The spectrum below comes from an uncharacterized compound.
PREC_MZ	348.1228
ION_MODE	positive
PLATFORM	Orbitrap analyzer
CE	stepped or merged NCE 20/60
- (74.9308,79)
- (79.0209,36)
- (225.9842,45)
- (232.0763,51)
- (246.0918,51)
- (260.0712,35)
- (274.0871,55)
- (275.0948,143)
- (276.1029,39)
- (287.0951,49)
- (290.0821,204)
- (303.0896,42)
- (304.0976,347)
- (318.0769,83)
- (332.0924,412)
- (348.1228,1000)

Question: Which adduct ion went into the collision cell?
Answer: [M]+
Question: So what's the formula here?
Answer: C21H18NO4+
Question: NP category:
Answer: Alkaloids > Tyrosine alkaloids > Isoquinoline alkaloids
Question: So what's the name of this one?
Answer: Nitidine
Question: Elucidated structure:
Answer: COc1cc2c[n+](C)c3c4cc5c(cc4ccc3c2cc1OC)OCO5
